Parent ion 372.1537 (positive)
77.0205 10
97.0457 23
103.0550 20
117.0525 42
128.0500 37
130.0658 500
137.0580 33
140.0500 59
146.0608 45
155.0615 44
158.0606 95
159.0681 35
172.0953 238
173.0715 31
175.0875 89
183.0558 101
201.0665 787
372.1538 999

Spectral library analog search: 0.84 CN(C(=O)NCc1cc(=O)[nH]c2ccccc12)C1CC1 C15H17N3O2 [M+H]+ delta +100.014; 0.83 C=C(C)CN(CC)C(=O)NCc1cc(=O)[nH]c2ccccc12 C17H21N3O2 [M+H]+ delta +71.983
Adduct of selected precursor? [M+H]+
Top-ranked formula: C17H20F3N3O3
Exercise: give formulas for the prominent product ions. 183.0558 C11H7N2O+; 175.0875 C7H12FN2O2+; 172.0953 C6H13F3NO+; 158.0606 C7H9FNO2+; 140.0500 C10H6N+; 130.0658 C6H9FNO+; 128.0500 C9H6N+; 117.0525 C6H7F2+
Assigned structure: CC(C)C(NC(=O)NCc1cc(=O)[nH]c2ccccc12)C(O)C(F)(F)F
Title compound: 1-[(2-oxo-1,2-dihydroquinolin-4-yl)methyl]-3-[(2S,3S)-1,1,1-trifluoro-2-hydroxy-4-methylpentan-3-yl]urea
Which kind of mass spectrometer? Bruker timsTOF Pro 2
Which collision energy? stepped 20/40/60 eV
CCS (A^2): 176.0
